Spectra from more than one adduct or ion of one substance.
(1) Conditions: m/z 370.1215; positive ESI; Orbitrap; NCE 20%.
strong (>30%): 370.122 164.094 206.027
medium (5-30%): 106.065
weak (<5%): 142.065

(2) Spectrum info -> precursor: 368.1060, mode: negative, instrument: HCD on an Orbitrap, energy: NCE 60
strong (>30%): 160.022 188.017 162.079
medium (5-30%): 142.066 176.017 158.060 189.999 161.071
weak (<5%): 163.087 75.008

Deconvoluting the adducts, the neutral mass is 369.1142 from 370.1215 as [M+H]+, 369.1133 from 368.1060 as [M-H]-.
1. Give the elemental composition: C19H19N3O3S
2. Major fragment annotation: from the [M+H]+ precursor, 206.027 C10H8NO2S+; 164.094 C9H12N2O+; 106.065 C7H8N+
3. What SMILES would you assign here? CNC(=O)Cc1ccc(NS(=O)(=O)c2c(C)ccc3cccnc23)cc1
